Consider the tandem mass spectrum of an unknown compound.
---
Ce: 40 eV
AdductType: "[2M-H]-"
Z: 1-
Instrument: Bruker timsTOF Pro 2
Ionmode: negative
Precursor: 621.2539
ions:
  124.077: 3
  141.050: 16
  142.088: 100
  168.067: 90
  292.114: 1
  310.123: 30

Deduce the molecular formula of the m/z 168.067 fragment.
C8H10NO3-
Based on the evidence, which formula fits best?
C14H21N3O3S
What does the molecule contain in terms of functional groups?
carboxylic acid, urea, thiazole
Tentative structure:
N(C(=O)NC1CCC(C(=O)O)CC1)c1nc(CC)c(C)s1
